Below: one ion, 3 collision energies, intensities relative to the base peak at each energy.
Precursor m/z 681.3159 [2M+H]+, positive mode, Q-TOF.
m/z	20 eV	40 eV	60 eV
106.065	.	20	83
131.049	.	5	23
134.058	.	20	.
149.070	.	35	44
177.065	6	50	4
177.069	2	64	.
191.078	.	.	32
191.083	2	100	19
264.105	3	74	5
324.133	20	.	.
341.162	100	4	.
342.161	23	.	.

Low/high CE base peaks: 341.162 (C18H21N4O3+) / 106.065 (C7H8N+).
Assigned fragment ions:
341.162 C18H21N4O3+, 324.133 C18H18N3O3+, 191.083 C10H11N2O2+, 177.065 C9H9N2O2+, 149.070 C8H9N2O+, 134.058 C8H8NO+, 131.049 C9H7O+, 106.065 C7H8N+
Predicted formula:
C18H20N4O3
Best-matching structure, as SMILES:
NC(=O)NC(CC(=O)NC(C(N)=O)c1ccccc1)c1ccccc1
